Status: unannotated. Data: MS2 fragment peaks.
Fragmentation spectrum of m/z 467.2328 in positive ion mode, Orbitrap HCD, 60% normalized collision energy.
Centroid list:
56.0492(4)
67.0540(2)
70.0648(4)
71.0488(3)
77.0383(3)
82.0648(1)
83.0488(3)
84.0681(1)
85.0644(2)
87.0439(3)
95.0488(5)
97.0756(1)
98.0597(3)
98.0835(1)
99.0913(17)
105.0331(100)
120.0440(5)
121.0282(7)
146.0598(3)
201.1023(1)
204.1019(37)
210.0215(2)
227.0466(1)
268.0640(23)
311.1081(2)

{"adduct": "[M+H]+", "formula": "C22H34N4O5S", "smiles": "C(C)C(C)NC(=O)CN1CCN(C(=O)c2ccc(S(=O)(=O)NCC3CCCO3)cc2)CC1"}
